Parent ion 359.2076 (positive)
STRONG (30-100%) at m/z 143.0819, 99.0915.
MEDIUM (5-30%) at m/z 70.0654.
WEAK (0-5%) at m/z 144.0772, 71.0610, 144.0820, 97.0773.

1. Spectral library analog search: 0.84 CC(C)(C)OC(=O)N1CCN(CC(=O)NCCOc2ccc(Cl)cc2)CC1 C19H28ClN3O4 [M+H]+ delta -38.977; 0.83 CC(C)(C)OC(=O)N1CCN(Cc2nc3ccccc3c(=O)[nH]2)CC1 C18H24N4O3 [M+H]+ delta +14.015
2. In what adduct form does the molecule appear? [M+H]+
3. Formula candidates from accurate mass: C19H26N4O3 (-0.5 ppm), C19H34O2S2 (+0.8 ppm), C11H31ClN8OS (-7.5 ppm), C14H32FN2O5P (-8.3 ppm); 46 CHNOPSFCl formulas within 10 ppm
4. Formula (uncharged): C19H26N4O3
5. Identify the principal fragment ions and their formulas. 143.0819 C6H11N2O2+; 99.0915 C5H11N2+; 70.0654 C4H8N+
6. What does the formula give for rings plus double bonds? 9
7. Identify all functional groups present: tertiary amine; carbamate; benzene ring; piperazine
8. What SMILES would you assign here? CC(C)(C)OC(=O)N1CCN(Cc2nnc(Cc3ccccc3)o2)CC1
9. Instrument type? Bruker timsTOF Pro 2
10. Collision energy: 40 eV
11. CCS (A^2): 187.0
